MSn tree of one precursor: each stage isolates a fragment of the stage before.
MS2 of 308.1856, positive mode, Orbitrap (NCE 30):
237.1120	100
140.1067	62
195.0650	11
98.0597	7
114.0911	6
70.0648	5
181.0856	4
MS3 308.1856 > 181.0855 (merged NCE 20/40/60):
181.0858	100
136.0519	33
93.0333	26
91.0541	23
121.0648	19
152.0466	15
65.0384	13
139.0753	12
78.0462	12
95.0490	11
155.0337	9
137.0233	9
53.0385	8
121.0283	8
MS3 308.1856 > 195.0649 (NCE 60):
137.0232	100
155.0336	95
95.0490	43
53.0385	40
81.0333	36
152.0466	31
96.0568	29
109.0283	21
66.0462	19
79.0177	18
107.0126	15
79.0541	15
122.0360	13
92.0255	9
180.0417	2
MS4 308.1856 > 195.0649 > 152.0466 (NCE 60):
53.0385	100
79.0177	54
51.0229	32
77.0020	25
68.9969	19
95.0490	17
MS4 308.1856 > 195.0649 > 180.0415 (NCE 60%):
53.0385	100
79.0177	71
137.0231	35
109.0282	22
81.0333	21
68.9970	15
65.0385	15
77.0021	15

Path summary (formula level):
C17H26NO4+ -(C7H13NO)-> C10H13O3+
C17H26NO4+ -(C7H15N)-> C10H11O4+ -(C2H3O)-> C8H8O3+
C17H26NO4+ -(C7H15N)-> C10H11O4+ -(CH3)-> C9H8O4+
Adduct: [M+H]+
Formula: C17H25NO4
Class: Organic oxygen compounds > Organooxygen compounds > Carbonyl compounds
Smiles: COc1cc(OC)c(C(=O)CCCN2CCCC2)c(OC)c1
Name: Buflomedil
